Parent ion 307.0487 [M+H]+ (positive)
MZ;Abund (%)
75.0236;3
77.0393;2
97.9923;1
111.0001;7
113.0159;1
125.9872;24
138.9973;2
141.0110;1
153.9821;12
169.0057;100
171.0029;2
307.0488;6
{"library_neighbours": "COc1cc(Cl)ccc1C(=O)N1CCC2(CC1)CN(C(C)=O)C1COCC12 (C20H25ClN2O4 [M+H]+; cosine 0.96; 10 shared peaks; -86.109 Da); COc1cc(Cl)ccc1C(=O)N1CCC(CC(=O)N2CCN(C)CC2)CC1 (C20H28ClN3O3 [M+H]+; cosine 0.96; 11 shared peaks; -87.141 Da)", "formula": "C14H11ClN2O4", "fragments": "169.0057 C8H6ClO2+; 153.9821 C7H3ClO2+; 125.9872 C6H3ClO+", "diagnostic_ions": "77.0393 = phenyl", "groups": "amide, methoxy, nitro, benzene ring, aryl chloride", "smiles": "COc1cccc(Cl)c1C(=O)Nc1ccc([N+](=O)[O-])cc1", "instrument": "Bruker timsTOF Pro 2", "collision_energy": "stepped 20/40/60 eV", "ccs": "167.8"}
